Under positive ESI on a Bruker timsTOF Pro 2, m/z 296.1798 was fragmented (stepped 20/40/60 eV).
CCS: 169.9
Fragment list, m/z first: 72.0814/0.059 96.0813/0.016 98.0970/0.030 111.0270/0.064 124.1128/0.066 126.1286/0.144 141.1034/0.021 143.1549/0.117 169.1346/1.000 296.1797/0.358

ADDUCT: [M+H]+
FORMULA: C15H25N3OS
GROUPS: tertiary amine, urea, piperidine, thiophene
SMILES: CCN1CCCC(CNC(=O)NCCc2cccs2)C1
